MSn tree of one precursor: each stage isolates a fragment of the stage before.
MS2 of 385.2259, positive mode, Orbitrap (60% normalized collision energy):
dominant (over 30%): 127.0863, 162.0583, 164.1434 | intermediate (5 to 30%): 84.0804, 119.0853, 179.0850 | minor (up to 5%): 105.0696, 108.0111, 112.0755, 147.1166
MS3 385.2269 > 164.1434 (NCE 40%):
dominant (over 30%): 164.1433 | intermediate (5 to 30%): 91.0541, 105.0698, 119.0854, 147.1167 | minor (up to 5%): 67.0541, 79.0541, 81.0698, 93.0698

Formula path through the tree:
C18H33N4O3S+ -(C7H15N3O3S)-> C11H18N+
{"adduct": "[M+H]+", "formula": "C18H32N4O3S", "smiles": "CS(=O)(=O)N1CCCC1CNC(=O)NCC1(N)C2CC3CC(C2)CC1C3"}
